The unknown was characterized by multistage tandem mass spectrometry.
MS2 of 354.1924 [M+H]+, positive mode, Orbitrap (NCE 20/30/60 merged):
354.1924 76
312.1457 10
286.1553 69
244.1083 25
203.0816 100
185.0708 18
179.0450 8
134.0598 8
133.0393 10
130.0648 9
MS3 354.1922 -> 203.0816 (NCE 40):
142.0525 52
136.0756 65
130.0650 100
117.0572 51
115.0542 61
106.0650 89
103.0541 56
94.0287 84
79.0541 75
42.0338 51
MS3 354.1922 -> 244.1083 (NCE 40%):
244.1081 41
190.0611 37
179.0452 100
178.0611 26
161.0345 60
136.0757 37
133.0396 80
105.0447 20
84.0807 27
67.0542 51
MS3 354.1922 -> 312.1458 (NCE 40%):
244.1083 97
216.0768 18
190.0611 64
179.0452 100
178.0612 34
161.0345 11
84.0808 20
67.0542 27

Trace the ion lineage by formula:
C19H24N5O2+ -(C8H13N3)-> C11H11N2O2+
C19H24N5O2+ -(C6H10N2)-> C13H14N3O2+
C19H24N5O2+ -(C3H6)-> C16H18N5O2+
Formula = C19H23N5O2
Smiles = O=C(c1cc(C)nc2onc(C(C)C)c12)N1CCCC(n2ccnc2)C1
